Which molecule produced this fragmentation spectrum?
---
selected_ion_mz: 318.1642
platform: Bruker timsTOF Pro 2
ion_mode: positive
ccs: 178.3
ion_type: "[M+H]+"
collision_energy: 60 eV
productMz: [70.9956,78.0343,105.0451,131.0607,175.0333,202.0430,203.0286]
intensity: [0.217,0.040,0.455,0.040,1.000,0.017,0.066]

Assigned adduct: [M+H]+. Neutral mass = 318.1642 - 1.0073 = 317.1569 Da.
For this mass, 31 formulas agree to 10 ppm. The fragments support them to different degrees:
C11H22F3N3O4 +2.2 ppm, 58%
C17H23N3OS +2.3 ppm, 100%
C16H25ClFNO2 +3.6 ppm, 60%
C15H25FNO3P +4.1 ppm, 60%
C14H21F2N3O3 +5.8 ppm, 86%
Assigned: C17H23N3OS; ppm error +2.3; rings + double bonds 8.
Proposed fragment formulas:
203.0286 C10H7N2OS+, loss of C7H17N
175.0333 C9H7N2S+, loss of C8H17NO
78.0343 C5H4N+, loss of C12H20N2OS
Note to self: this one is CCN(C(=O)Cc1csc(-c2ccccn2)n1)C(C)C(C)C, C17H23N3OS.
